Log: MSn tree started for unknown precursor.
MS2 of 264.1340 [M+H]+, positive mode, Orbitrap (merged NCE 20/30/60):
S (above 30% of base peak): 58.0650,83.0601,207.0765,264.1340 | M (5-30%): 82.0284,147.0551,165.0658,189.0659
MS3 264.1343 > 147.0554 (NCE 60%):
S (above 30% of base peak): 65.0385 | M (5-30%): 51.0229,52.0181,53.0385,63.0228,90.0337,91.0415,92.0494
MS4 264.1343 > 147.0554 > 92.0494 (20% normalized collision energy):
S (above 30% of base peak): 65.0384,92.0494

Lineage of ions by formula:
C13H18N3O3+ -(C5H11NO2)-> C8H7N2O+ -(C2HNO)-> C6H6N+
{"formula": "C13H17N3O3", "smiles": "Cn1nccc1C1C(C(=O)O)CCC(=O)N1C1CC1"}
